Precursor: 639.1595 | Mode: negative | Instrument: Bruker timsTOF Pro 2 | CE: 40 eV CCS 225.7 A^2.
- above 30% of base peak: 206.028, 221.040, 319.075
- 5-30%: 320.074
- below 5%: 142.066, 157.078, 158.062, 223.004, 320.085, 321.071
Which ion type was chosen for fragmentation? [2M-H]-. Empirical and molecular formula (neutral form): C15H16N2O4S. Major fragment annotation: 206.028 C10H8NO2S-; 142.066 C10H8N-. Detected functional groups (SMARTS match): carboxylic acid, sulfonamide, benzene ring, pyridine. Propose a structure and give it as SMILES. Cc1ccc2cccc(S(=O)(=O)NC3CC(C(=O)O)C3)c2n1.
